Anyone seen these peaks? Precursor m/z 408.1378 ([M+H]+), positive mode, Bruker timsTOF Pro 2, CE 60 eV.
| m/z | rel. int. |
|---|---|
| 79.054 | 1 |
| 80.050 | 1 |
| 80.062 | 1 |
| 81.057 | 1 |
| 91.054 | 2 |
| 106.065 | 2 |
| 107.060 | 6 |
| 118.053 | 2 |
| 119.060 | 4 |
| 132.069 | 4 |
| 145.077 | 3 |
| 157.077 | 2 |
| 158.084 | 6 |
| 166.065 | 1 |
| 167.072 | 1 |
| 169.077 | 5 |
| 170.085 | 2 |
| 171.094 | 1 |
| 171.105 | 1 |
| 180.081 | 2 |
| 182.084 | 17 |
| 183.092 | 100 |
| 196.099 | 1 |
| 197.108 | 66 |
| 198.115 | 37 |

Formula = C22H21N3O3S
Name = N-{2-[(4-methylphenyl)amino]phenyl}-2-oxo-1,2,3,4-tetrahydroquinoline-6-sulfonamide
Smiles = Cc1ccc(Nc2ccccc2NS(=O)(=O)c2ccc3c(c2)CCC(=O)N3)cc1
